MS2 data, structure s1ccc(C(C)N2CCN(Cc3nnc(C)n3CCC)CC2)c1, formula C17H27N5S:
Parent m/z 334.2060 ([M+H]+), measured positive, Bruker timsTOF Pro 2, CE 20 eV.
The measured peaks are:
mz,intensity,formula
99.093,16,C5H11N2+
111.027,5,C6H7S+
209.111,30,C11H17N2S+
224.187,100,C11H22N5+
334.207,41,C17H28N5S+
CCS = 177.9
